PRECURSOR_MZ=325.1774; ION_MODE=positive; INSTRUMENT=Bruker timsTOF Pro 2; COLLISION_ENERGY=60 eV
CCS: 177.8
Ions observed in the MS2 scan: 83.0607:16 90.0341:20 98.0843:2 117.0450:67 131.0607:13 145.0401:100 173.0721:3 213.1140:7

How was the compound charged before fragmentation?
[M+H]+
Predicted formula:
C17H20N6O
Give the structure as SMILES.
C1CN(C)C(c2nccn2C)CN1C(=O)c1ccc2[nH]ncc2c1
